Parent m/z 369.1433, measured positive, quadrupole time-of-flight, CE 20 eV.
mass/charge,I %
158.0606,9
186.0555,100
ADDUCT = [M+H]+
FORMULA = C18H19F3N2O3
FRAGMENTS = 158.0606 C10H8NO+
GROUPS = amide; alcohol; benzene ring; pyridine; trifluoromethyl
SMILES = OC1(C(F)(F)F)CCCN(C(=O)Cn2ccc3ccccc3c2=O)CC1
